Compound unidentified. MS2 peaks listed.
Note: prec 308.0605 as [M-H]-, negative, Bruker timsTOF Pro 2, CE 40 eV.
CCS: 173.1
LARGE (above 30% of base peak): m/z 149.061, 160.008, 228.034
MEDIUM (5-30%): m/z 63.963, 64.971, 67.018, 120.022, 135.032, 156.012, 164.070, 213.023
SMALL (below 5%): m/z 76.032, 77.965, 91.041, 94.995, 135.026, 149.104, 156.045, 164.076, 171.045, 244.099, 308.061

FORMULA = C14H15NO5S
SMILES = CCOC(=O)c1cccc(S(=O)(=O)NCc2ccco2)c1
